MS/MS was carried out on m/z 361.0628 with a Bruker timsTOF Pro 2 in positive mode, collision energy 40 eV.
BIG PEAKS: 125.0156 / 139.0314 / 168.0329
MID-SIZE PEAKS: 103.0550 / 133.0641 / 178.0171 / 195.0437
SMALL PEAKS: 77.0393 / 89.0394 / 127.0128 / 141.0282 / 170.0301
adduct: [M+H]+
neutral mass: 360.0545
precursor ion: C17H15Cl2N4O+
fragments: 195.0437 C8H8ClN4+; 178.0171 C8H5ClN3+; 139.0314 C8H8Cl+; 125.0156 C7H6Cl+; 103.0550 C8H7+
diagnostic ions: 125.0156 = chlorobenzyl
formula: C17H14Cl2N4O
rdbe: 12
groups: amide, benzene ring, aryl chloride
smiles: O=C(CCc1ccc(Cl)cc1)Nc1cc(Cl)ccc1-n1cncn1
